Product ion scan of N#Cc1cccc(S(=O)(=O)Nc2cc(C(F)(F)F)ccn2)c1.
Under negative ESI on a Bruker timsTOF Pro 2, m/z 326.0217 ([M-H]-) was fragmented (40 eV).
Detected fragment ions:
# mass	intensity (%)
118.0303	9
134.0225	9
141.0271	13
141.0451	16
159.0175	17
161.0331	80
192.0564	13
202.0404	24
235.0487	76
241.0462	7
242.0529	100
262.0590	25
Collision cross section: 164.2
